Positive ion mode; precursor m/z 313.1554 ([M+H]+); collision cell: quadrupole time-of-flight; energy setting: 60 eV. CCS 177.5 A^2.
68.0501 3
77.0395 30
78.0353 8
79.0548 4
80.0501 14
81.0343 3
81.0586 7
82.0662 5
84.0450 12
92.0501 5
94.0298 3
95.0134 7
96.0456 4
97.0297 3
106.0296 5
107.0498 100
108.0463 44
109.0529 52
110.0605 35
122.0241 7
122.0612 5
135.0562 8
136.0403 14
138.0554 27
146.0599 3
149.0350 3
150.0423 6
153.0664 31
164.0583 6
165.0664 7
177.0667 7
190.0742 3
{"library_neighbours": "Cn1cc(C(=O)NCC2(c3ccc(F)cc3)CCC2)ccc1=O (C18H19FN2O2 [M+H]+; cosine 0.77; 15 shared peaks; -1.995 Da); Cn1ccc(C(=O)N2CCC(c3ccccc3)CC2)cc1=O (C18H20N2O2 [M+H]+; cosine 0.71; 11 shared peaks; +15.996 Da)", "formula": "C18H20N2O3", "diagnostic_ions": "107.0498 = hydroxybenzyl; 77.0395 = phenyl", "smiles": "Cn1cc(C(=O)N(Cc2ccc(O)cc2)CC2CC2)ccc1=O"}
